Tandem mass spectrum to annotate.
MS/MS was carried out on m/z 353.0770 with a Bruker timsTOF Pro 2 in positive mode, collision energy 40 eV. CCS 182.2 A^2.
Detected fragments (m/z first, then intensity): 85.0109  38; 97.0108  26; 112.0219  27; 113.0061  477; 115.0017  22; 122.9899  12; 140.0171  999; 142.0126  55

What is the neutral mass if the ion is [M+H]+? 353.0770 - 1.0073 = 352.0697 Da.
Taking C16H14F2N2O3S from the 137 candidates at 10 ppm (+1.1 ppm error, RDBE 10).
Fragment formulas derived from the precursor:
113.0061 C5H5OS+, loss of C11H10F2N2O2
85.0109 C4H5S+, loss of C12H10F2N2O3
Here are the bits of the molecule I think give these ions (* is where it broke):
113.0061 *C(=O)c1csc(*)c1
85.0109 *c1csc(*)c1
Assigned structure NC(=O)c1csc(CN2CC3Oc4c(F)ccc(F)c4OC3C2)c1; molecular formula C16H14F2N2O3S.
